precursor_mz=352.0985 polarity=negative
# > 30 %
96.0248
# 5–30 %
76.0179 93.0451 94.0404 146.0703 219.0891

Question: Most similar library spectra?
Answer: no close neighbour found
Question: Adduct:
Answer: [M+Cl]-
Question: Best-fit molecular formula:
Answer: C15H16FN5O2
Question: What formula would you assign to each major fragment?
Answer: 96.0248 C5H3FN-, 93.0451 C5H5N2-, 76.0179 C5H2N-
Question: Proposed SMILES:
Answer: O=C(NC1CCOCC1Nc1ccncn1)c1ccncc1F
Question: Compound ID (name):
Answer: 3-fluoro-N-[(3S,4S)-3-[(pyrimidin-4-yl)amino]oxan-4-yl]pyridine-4-carboxamide
Question: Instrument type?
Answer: Bruker timsTOF Pro 2
Question: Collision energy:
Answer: 60 eV
Question: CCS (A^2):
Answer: 190.5
